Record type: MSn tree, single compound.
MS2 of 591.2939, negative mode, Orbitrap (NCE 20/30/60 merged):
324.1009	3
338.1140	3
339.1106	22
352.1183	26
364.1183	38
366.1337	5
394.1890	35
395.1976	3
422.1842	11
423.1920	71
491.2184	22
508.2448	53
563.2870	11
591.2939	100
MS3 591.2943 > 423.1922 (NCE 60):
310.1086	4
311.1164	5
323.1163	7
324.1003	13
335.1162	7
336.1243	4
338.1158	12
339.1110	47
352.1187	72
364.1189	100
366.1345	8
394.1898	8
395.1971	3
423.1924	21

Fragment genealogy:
C32H35N10O2- -(C7H12N4O)-> C25H23N6O-
Q: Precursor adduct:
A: [M-H]-
Q: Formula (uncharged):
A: C32H36N10O2
Q: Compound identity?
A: Targapremir-210
Q: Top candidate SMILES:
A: c1c(-c2nc3ccc(N4CCN(C)CC4)cc3[nH]2)ccc2nc(-c3cccc(OCCCC(=O)NCCCN=[N+]=[N-])c3)[nH]c12
